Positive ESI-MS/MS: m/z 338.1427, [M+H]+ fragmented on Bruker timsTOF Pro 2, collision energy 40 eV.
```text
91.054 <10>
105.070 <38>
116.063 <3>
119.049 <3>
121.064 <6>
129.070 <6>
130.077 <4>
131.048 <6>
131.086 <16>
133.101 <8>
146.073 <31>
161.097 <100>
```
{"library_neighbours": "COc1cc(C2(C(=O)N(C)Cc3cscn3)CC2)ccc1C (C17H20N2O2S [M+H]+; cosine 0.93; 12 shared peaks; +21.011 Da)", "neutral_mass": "337.1348", "candidate_formulas": "C17H23NO4S (+1.9 ppm), C12H18F3N5O3 (-2.2 ppm), C14H22ClF2N3O2 (-4.3 ppm), C8H22F2N5O5P (+8.2 ppm); 51 CHNOPSFCl formulas within 10 ppm", "formula": "C17H23NO4S", "precursor_ion": "C17H24NO4S+", "fragments": "161.097 C11H13O+, 146.073 C10H10O+, 133.101 C10H13+, 131.086 C10H11+, 129.070 C10H9+, 121.064 C8H9O+, 105.070 C8H9+, 91.054 C7H7+", "name": "N-[(1,1-dioxo-1lambda6-thiolan-3-yl)methyl]-1-(3-methoxy-4-methylphenyl)cyclopropane-1-carboxamide", "smiles": "COc1cc(C2(C(=O)NCC3CCS(=O)(=O)C3)CC2)ccc1C"}
